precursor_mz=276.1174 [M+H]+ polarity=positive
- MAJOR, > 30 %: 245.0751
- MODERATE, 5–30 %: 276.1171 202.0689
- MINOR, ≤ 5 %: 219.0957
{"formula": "C14H17N3OS", "fragments": "245.0751 C13H13N2OS+, 219.0957 C12H15N2S+, 202.0689 C12H12NS+", "smiles": "c1cccc2nc(C3CCN(C(=O)NC)CC3)sc12", "instrument": "Bruker timsTOF Pro 2", "collision_energy": "20 eV", "ccs": "158.9"}
